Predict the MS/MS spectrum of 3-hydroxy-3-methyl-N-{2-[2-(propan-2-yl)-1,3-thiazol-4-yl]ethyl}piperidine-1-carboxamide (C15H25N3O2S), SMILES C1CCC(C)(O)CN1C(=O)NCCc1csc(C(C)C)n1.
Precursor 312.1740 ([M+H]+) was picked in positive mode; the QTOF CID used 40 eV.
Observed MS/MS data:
85.0111 → 29
98.0972 → 302
116.1076 → 33
138.0382 → 26
139.0458 → 143
142.0871 → 46
154.0692 → 916
197.0754 → 1000
